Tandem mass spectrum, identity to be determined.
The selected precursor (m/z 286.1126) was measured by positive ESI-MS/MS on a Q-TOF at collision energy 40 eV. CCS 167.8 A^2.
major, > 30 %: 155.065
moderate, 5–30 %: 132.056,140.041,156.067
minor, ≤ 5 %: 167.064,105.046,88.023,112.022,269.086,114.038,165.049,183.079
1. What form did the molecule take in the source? [M+H]+
2. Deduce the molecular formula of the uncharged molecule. C14H15N5S
3. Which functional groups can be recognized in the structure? aniline nitrogen, nitrile, pyridine, thiazole
4. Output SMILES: CN(C)c1nc2c(s1)CN(c1ncccc1C#N)CC2
5. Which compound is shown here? 2-[2-(dimethylamino)-4H,5H,6H,7H-[1,3]thiazolo[5,4-c]pyridin-5-yl]pyridine-3-carbonitrile
